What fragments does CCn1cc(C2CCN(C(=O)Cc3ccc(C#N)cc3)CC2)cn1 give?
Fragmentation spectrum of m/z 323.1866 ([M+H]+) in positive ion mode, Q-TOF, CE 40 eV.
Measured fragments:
Large (>30%) | 180.150 [C10H18N3+] 116.050 [C8H6N+] 84.082 [C5H10N+]
Medium (5-30%) | 123.092 [C7H11N2+] 97.076 [C5H9N2+]
Small (<5%) | 178.136 [C10H16N3+] 152.119 [C8H14N3+] 89.039 [C7H5+]
Collision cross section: 175.6
